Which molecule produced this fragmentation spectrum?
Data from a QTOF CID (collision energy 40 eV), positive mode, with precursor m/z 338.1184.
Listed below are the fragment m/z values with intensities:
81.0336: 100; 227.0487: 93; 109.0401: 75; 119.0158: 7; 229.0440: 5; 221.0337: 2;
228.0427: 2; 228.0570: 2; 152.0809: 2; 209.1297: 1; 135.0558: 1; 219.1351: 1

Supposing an [M+H]+ ion, M works out to 338.1184 - 1.0073 = 337.1111 Da.
Accurate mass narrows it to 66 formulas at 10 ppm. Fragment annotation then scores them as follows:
C12H20FN3O5S +1.0 ppm, 99%
C11H18F2N5O3P -1.2 ppm, 99%
C14H17FN5O2P +2.2 ppm, 99%
C13H22ClFN3O2P -3.3 ppm, 99%
C15H19N3O4S +4.4 ppm, 99%
Parsimony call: C15H19N3O4S (+4.4 ppm, RDBE 8) beats C12H20FN3O5S, which covers the fragments equally but needs more heteroatom kinds.
Can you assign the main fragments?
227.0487 C9H11N2O3S+, loss of C6H9NO
119.0158 C4H7O2S+, loss of C11H13N3O2
109.0401 C5H5N2O+, loss of C10H15NO3S
81.0336 C5H5O+, loss of C10H15N3O3S
In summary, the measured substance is Cc1c(C(=O)N(C)Cc2ccoc2)cnn1C1CCS(=O)(=O)C1, of composition C15H19N3O4S.
